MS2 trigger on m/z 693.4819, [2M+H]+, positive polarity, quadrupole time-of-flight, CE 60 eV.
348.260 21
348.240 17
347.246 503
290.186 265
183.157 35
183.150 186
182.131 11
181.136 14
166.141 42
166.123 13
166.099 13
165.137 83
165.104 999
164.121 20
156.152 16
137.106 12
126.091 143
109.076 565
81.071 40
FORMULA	C19H30N4O2
PRECURSOR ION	C38H61N8O4+
FRAGMENTS	290.186 C16H24N3O2+, 165.104 C9H13N2O+, 109.076 C6H9N2+
SMILES	Cc1n[nH]c(C)c1CC(C)C(=O)NC1CCCC(C(=O)NC2CC2)C1
